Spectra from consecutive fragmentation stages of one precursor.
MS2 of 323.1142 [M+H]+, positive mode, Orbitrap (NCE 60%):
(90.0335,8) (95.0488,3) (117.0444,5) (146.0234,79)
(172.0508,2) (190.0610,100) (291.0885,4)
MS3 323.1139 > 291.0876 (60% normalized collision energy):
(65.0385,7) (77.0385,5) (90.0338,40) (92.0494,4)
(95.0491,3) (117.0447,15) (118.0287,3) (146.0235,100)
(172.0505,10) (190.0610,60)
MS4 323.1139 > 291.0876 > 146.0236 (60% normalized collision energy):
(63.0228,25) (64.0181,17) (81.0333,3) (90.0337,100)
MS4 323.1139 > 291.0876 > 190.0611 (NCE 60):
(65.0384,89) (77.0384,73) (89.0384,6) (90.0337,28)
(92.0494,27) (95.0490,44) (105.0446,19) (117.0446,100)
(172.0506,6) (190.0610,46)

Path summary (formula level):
C17H15N4O3+ -(CH4O)-> C16H11N4O2+ -(C8H7N3)-> C8H4NO2+
Question: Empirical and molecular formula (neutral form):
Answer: C17H14N4O3
Question: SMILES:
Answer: COC(=O)c1ccccc1NC(=O)c1ncn(-c2ccccc2)n1
